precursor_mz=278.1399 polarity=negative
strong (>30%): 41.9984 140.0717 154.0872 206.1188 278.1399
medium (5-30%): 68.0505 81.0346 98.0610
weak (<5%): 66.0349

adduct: [M-H]-
neutral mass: 279.1471
formula: C15H21NO4
precursor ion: C15H20NO4-
fragments: 154.0872 C8H12NO2-, 140.0717 C7H10NO2-, 41.9984 CNO-
diagnostic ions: 41.9984 = cyanate
smiles: O=C(NC1CC=CCC1C(=O)O)C1CCC2CC1CO2
instrument: Orbitrap ID-X, MSn scans merged into one pseudo-MS2
collision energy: NCE 20/40/45/60 merged
